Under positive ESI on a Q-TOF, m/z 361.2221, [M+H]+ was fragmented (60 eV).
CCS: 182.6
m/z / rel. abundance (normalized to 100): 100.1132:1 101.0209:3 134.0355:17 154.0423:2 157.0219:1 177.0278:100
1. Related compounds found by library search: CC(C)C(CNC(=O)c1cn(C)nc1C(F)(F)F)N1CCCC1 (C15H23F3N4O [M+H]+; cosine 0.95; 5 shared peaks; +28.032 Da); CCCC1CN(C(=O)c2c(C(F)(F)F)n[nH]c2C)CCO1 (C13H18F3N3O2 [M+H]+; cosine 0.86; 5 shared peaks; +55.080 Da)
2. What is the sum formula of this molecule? C17H27F3N4O
3. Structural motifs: amide, tertiary amine, pyrazole, trifluoromethyl
4. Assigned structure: CC(C)C(CNC(=O)c1cn(C)nc1C(F)(F)F)N1CCCCCC1
